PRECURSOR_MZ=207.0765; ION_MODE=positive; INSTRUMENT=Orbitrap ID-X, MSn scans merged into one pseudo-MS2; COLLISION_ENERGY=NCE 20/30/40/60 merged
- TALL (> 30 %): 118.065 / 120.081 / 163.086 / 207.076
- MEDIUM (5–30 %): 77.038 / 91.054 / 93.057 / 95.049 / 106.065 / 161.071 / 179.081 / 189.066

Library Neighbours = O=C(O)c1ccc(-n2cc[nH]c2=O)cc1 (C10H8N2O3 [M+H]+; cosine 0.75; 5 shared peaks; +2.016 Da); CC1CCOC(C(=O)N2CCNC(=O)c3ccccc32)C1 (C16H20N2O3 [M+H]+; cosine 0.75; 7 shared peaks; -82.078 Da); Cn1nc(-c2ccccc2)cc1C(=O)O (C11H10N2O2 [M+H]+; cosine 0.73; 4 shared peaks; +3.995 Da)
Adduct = [M+H]+
Formula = C10H10N2O3
Rdbe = 7
Smiles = O=C(O)c1ccc(N2CCNC2=O)cc1
